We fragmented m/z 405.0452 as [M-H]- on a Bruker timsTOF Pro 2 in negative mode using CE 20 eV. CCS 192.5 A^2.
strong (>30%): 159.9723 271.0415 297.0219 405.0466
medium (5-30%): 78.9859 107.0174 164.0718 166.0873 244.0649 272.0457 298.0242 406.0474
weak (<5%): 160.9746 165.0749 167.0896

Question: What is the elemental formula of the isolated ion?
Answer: C16H19Cl2N2O4S-
Question: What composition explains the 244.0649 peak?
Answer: C10H14NO4S-
Question: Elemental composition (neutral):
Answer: C16H20Cl2N2O4S
Question: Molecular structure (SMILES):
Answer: c1(Cl)cc(NC(=O)C2CCCCN2C(=O)C(C)S(C)(=O)=O)ccc1Cl
